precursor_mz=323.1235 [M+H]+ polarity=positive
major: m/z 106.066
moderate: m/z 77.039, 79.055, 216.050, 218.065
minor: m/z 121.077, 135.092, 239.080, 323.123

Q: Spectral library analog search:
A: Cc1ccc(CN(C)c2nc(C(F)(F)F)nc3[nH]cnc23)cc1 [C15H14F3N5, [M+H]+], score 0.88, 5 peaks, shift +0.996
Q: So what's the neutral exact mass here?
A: 322.1154
Q: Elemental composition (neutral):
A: C14H13F3N6
Q: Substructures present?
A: pyridine; pyrimidine; trifluoromethyl
Q: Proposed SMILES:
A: Cc1ccc(CN(C)c2cc(C(F)(F)F)nc3ncnn23)nc1
Q: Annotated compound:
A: N-methyl-N-[(5-methylpyridin-2-yl)methyl]-5-(trifluoromethyl)-[1,2,4]triazolo[1,5-a]pyrimidin-7-amine
Q: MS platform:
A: Bruker timsTOF Pro 2
Q: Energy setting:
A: 40 eV
Q: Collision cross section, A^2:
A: 170.3
